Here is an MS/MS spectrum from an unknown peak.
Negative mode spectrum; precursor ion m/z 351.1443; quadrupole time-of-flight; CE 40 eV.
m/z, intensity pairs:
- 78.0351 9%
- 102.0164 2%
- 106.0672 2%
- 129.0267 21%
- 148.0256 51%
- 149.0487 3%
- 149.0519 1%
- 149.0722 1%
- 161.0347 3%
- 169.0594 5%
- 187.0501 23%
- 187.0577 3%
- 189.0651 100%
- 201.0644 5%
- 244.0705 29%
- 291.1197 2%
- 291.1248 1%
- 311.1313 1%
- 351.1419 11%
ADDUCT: [M-H]-
FORMULA: C17H19F3N4O
SMILES: O=C(NCC1CCc2nc(C(F)(F)F)cn2C1)c1ccncc1CC
